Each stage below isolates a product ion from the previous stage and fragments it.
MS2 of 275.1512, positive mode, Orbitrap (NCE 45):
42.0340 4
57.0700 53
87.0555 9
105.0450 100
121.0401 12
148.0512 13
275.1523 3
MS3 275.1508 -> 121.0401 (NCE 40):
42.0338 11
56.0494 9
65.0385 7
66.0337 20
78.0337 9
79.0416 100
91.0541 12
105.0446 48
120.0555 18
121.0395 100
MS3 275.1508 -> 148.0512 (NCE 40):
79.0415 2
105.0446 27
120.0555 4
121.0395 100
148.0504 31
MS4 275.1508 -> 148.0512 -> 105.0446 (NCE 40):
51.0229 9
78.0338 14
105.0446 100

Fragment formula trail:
C14H19N4O2+ -(C7H13NO)-> C7H6N3O+ -(CHNO)-> C6H5N2+
{"adduct": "[M+H]+", "formula": "C14H18N4O2", "smiles": "CC(NC(=O)C(C)(C)C)c1nc(-c2ccncc2)no1"}
